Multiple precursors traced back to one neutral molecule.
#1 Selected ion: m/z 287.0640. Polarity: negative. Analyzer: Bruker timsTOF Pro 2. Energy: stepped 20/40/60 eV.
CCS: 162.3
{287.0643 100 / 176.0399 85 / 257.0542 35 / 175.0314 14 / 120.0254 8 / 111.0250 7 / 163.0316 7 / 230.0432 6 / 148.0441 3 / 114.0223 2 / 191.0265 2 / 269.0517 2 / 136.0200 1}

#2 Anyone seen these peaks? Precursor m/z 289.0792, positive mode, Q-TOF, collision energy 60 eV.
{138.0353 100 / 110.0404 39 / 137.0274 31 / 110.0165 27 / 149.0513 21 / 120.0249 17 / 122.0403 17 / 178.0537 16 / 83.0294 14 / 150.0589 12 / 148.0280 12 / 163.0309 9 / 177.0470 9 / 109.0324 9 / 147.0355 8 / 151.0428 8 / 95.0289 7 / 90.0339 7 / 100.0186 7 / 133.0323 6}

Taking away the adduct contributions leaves 288.0713 from 287.0640 as [M-H]-, 288.0719 from 289.0792 as [M+H]+.
formula	C15H10F2N2O2
fragments	from the [M-H]- precursor, 175.0314 C9H4FN2O-, 163.0316 C8H4FN2O-, 148.0441 C8H5FN2-, 111.0250 C6H4FO-
smiles	O=c1[nH]c(COc2ccc(F)cc2)nc2cc(F)ccc12
name	7-fluoro-2-[(4-fluorophenoxy)methyl]-3,4-dihydroquinazolin-4-one
